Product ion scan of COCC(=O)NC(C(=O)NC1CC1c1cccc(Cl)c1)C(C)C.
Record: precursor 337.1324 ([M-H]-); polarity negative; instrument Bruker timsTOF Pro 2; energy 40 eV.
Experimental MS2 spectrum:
[88.040,10 [C3H6NO2-] 94.066,4 [C6H8N-] 115.088,3 [C5H11N2O-] 130.066,9 [C9H8N-] 138.055,14 [C7H8NO2-] 149.014,3 166.042,12 [C9H9ClN-] 166.048,3 265.112,100 [C14H18ClN2O-]]
Collision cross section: 184.4
